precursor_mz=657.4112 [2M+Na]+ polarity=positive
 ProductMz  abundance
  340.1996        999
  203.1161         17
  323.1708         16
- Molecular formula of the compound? C18H27N3O2
- Interpreted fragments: 340.1996 C18H27N3NaO2+
- Report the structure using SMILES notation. CC1CCCN(C(=O)CCNC(=O)C(C)(N)c2ccccc2)C1
- Which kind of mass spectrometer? Bruker timsTOF Pro 2
- Energy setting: 20/40/60 eV combined
- Collision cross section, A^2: 254.3
